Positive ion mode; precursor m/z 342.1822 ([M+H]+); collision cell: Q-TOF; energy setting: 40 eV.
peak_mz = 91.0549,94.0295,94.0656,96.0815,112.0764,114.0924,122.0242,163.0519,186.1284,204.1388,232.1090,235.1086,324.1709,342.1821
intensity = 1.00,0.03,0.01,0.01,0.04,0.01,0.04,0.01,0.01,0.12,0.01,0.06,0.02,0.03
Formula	C19H23N3O3
Smiles	O=C(NC1CN(Cc2ccccc2)CCC1CO)c1cccc(=O)[nH]1
